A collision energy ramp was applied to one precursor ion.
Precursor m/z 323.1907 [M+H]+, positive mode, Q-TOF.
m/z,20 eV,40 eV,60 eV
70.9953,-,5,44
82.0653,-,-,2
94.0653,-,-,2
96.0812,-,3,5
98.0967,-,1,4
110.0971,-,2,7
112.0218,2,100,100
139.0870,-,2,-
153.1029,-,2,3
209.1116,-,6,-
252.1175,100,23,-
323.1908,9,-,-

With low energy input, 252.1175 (C12H18N3OS+) is the prominent product ion; with high energy input, 112.0218 (C5H6NS+) is.
Question: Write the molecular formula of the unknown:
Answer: C16H26N4OS
Question: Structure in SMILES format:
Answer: C=C(C)CNC(=O)NCC1CCN(Cc2csc(C)n2)CC1
